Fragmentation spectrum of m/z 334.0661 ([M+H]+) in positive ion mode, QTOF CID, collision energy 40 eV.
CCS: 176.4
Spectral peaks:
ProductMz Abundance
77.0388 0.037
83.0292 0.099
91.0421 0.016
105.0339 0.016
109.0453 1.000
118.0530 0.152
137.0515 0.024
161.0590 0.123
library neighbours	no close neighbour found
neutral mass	333.0583
candidate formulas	C13H6F3N7O (+0.7 ppm), C15H12FN3O3S (+1.5 ppm), C10H12F5N3O2S (+5.4 ppm), C10H15N5O4S2 (+6.8 ppm); 85 CHNOPSFCl formulas within 10 ppm
formula	C15H12FN3O3S
fragments	118.0530 C7H6N2+, 109.0453 C7H6F+, 77.0388 C6H5+
diagnostic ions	109.0453 = fluorobenzyl, 77.0388 = phenyl
smiles	Cc1cc(F)cc(S(=O)(=O)Nc2nnc(-c3ccccc3)o2)c1
